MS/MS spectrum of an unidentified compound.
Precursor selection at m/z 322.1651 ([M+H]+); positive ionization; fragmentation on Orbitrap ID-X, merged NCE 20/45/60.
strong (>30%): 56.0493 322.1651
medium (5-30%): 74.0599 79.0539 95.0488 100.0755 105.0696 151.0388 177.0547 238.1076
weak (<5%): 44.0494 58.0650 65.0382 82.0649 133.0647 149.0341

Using [M+H]+, the arithmetic 322.1651 - 1.0073 gives 321.1578 Da for M.
13 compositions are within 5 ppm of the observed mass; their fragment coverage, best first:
C17H23NO5 +0.6 ppm, 98%
C15H25F2NO2S +1.3 ppm, 96%
C18H19N5O -3.5 ppm, 88%
Fragments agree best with C17H23NO5, which has 7 rings plus double bonds and a +0.6 ppm error.
Proposed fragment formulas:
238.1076 C12H16NO4+, loss of C5H8O
177.0547 C10H9O3+, loss of C7H15NO2
151.0388 C8H7O3+, loss of C9H17NO2
105.0696 C8H9+, loss of C9H15NO5
100.0755 C5H10NO+, loss of C12H14O4; methylene-morpholinium
95.0488 C6H7O+, loss of C11H17NO4
79.0539 C6H7+, loss of C11H17NO5
74.0599 C3H8NO+, loss of C14H16O4
56.0493 C3H6N+, loss of C14H18O5
The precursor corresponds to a C17H23NO5 species with structure O=C(O)c1ccc(OCC(O)CN2CCOCC23CCC3)cc1.
